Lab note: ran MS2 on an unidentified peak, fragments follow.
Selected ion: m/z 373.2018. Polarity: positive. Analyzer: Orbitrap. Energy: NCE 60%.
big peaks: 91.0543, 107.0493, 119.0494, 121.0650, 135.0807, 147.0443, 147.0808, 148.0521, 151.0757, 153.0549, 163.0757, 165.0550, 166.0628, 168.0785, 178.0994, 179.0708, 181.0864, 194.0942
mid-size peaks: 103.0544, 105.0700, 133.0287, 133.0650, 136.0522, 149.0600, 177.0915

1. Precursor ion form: [M+H]+
2. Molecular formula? C22H28O5
3. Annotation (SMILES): C=CCc1ccc(OC(C)Cc2cc(OC)c(OC)c(OC)c2)c(OC)c1
